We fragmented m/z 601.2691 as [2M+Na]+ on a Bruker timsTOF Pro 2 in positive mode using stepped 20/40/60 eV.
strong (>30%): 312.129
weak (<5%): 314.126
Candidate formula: C13H18F3N3O.
